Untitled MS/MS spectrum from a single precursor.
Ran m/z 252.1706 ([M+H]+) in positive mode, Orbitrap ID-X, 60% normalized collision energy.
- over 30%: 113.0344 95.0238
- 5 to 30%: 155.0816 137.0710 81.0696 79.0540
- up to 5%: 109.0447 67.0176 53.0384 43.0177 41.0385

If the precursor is [M+H]+, then M = 252.1706 - 1.0073 = 251.1633 Da.
3 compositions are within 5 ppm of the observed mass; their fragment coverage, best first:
C13H21N3O2 -0.2 ppm, 99%
C8H22ClN7 +3.2 ppm, 4%
C10H22FN3O3 -4.8 ppm, 2%
m/z 43.0177 cannot arise from C8H22ClN7, but from C13H21N3O2 it is readily C2H3O+.
The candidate C13H21N3O2 wins on explained fragment intensity; error -0.2 ppm, RDBE 5.
Proposed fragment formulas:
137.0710 C7H9N2O+, loss of C6H13NO
95.0238 C4H3N2O+, loss of C9H19NO
81.0696 C6H9+, loss of C7H13N3O2
79.0540 C6H7+, loss of C7H15N3O2
Bond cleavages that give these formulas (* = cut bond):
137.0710 *C(=O)c1ccn(C(C)C)n1
95.0238 *C(=O)c1ccn(*)n1
This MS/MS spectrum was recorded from CC(C)n1ccc(C(=O)NCC2CCCCO2)n1, which has the formula C13H21N3O2.
